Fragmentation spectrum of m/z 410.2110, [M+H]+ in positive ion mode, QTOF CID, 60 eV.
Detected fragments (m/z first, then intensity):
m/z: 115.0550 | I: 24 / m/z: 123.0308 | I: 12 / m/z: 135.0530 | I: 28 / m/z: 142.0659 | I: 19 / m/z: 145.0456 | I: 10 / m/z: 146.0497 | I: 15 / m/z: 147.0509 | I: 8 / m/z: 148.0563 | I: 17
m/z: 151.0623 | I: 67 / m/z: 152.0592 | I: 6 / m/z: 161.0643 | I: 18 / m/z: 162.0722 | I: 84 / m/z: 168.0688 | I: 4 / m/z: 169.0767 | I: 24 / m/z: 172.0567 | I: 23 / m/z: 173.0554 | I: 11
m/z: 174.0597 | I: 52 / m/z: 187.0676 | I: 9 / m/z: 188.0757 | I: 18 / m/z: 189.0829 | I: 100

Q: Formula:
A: C21H24FN7O
Q: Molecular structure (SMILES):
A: CC1(C)Cc2c(cnn2-c2ccccc2F)CN(C(=O)c2nc3n(n2)CCCN3)C1
